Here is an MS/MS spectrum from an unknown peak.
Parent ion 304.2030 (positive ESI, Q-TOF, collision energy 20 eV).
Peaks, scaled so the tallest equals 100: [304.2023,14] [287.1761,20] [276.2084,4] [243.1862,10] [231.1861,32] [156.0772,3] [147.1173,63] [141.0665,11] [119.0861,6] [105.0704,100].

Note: [M+H]+ assumed; M = 304.2030 - 1.0073 = 303.1957 Da.
Candidates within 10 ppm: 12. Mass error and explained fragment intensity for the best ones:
C17H25N3O2 +3.5 ppm, 100%
C12H23F2N7 -8.5 ppm, 85%
C10H22FN9O +8.5 ppm, 89%
C22H25N -9.8 ppm, 68%
C17H25N3O2 explains m/z 141.0665 as C6H9N2O2+, a fragment for which C10H22FN9O has no subformula.
Best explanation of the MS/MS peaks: C17H25N3O2 (+3.5 ppm, RDBE 7).
Fragment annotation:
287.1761 C17H23N2O2+, loss of ammonia (H3N)
243.1862 C16H23N2+, loss of CH3NO2
231.1861 C15H23N2+, loss of C2H3NO2
147.1173 C11H15+, loss of C6H11N3O2
141.0665 C6H9N2O2+, loss of C11H17N
119.0861 C9H11+, loss of C8H15N3O2
105.0704 C8H9+, loss of C9H17N3O2
Each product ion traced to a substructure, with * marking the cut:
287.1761 *C(=O)CN1CCN(Cc2ccccc2CC(C)C)CC1=O
147.1173 *Cc1ccccc1CC(C)C
105.0704 *Cc1ccccc1C*
Compound: N1(CC(N)=O)CCN(Cc2ccccc2CC(C)C)CC1=O; Formula: C17H25N3O2
